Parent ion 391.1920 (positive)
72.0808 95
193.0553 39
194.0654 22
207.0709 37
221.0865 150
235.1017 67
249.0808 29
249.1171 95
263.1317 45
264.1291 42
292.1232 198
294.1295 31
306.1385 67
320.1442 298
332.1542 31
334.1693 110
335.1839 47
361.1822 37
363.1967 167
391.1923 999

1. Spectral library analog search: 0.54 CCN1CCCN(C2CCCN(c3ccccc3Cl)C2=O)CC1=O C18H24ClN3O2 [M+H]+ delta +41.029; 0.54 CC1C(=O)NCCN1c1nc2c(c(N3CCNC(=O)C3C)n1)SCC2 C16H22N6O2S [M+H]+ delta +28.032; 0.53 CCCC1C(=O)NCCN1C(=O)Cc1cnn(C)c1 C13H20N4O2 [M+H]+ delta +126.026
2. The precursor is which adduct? [M+H]+
3. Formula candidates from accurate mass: C18H32ClN2O3P (+2.1 ppm), C18H26N6O2S (+2.4 ppm), C17H25F3N4O3 (-8.1 ppm); 96 CHNOPSFCl formulas within 10 ppm
4. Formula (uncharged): C18H26N6O2S
5. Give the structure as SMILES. CC1CN(c2nc3c(c(N4CC(=O)N(C)C(C)C4)n2)SCC3)CC(=O)N1C
6. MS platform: Bruker timsTOF Pro 2
7. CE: 20/40/60 eV combined
8. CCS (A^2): 184.5
